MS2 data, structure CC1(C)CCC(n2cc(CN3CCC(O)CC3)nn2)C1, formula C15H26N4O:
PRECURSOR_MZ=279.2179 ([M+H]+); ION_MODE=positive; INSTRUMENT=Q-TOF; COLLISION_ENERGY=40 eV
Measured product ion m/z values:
**strong [30-100%]** 94.066 [C6H8N+] 114.092 [C6H12NO+] 150.128
**medium [5-30%]** 67.055 [C5H7+] 80.050 [C5H6N+] 82.066 [C5H8N+] 84.081 [C5H10N+] 91.055 108.082 120.081 128.108 137.108 153.103 155.119
Ion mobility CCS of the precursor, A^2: 176.5
